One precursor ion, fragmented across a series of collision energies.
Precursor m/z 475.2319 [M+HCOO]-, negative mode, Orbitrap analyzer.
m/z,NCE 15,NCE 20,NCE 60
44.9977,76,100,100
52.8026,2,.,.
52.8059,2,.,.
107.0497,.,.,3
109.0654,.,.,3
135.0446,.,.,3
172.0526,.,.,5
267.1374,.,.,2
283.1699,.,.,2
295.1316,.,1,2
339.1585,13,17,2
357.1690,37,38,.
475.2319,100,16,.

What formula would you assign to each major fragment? 357.1690 C21H25O5-; 339.1585 C21H23O4-; 44.9977 CHO2-. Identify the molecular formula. C25H34O6. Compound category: Lipids and lipid-like molecules > Steroids and steroid derivatives > Hydroxysteroids. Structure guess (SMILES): CCCC1OC2CC3C4CCC5=CC(=O)C=CC5(C)C4C(O)CC3(C)C2(C(=O)CO)O1. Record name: budesonide.
